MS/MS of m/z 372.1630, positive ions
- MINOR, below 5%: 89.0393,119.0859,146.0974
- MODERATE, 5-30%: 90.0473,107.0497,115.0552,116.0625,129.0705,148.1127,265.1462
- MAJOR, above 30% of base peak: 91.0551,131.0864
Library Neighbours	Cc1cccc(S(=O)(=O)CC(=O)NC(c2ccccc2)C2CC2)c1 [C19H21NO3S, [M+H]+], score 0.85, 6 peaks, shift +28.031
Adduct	[M+H]+
Formula	C21H25NO3S
Precursor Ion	C21H26NO3S+
Fragments	265.1462 C18H19NO+; 148.1127 C10H14N+; 131.0864 C10H11+; 129.0705 C10H9+; 116.0625 C9H8+; 115.0552 C9H7+; 91.0551 C7H7+; 90.0473 C7H6+
Diagnostic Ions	91.0551 = benzyl/tropylium
Smiles	CC1Cc2ccccc2CN1C(=O)Cc1ccc(S(=O)(=O)C(C)C)cc1
Instrument	Bruker timsTOF Pro 2
Collision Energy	60 eV
Ccs	198.2
